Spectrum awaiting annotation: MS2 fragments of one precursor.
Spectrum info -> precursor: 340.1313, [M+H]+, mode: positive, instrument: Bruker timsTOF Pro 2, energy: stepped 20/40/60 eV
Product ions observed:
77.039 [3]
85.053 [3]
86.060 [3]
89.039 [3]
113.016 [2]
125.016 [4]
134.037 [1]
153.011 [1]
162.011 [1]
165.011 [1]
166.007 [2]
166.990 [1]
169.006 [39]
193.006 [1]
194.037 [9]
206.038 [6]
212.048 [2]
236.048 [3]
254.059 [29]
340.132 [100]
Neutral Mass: 339.1237
Precursor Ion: C17H23ClNO4+
Fragments: 254.059 C12H13ClNO3+, 236.048 C12H11ClNO2+, 206.038 C11H9ClNO+, 194.037 C10H9ClNO+, 169.006 C8H6ClO2+, 125.016 C7H6Cl+, 86.060 C4H8NO+, 77.039 C6H5+
Diagnostic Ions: 125.016 = chlorobenzyl; 77.039 = phenyl
Formula: C17H22ClNO4
Rdbe: 7
Groups: carboxylic acid, tertiary amine, benzene ring, morpholine, aryl chloride
Smiles: O=C(O)c1cccc(Cl)c1CN1CCOCC1CC1CCCO1
